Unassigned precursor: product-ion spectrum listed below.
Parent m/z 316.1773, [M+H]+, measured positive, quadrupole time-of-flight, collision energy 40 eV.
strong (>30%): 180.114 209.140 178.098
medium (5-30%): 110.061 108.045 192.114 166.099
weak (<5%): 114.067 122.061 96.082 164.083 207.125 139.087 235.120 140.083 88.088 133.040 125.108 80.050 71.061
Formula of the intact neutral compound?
C16H21N5O2
Annotated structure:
Cc1cc[nH]c1C(=O)N1CCC(c2cc(O)nc(N(C)C)n2)C1
Name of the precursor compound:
2-(dimethylamino)-6-[1-(3-methyl-1H-pyrrole-2-carbonyl)pyrrolidin-3-yl]pyrimidin-4-ol
